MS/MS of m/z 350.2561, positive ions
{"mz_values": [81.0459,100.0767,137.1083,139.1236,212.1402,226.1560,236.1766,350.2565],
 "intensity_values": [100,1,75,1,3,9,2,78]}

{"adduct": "[M+H]+", "formula": "C18H31N5O2", "fragments": "226.1560 C11H20N3O2+; 137.1083 C8H13N2+; 81.0459 C4H5N2+", "groups": "amide; methoxy; secondary amine; tertiary amine; piperazine; pyrrolidine; pyrazole", "smiles": "COC1CNC(C(=O)N2CCN(Cc3cnn(C(C)(C)C)c3)CC2)C1", "instrument": "Bruker timsTOF Pro 2", "collision_energy": "20/40/60 eV combined", "ccs": "184.4"}
